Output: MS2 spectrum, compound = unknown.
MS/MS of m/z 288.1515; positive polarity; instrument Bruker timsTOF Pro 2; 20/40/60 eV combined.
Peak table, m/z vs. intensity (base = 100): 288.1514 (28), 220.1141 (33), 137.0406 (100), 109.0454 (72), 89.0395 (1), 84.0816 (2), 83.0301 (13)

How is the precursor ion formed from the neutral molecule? [M+H]+
Ion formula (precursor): C16H19FN3O+
Base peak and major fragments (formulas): 220.1141 C13H15FNO+; 137.0406 C8H6FO+; 109.0454 C7H6F+
Neutral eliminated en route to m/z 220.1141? C3H4N2
Which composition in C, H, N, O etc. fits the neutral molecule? C16H18FN3O
Equivalents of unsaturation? 9
Groups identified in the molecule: amide; benzene ring; piperidine; pyrazole; aryl fluoride
Enter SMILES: Cc1ccc(F)cc1C(=O)N1CCCC(n2cccn2)C1
Compound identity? 1-(5-fluoro-2-methylbenzoyl)-3-(1H-pyrazol-1-yl)piperidine
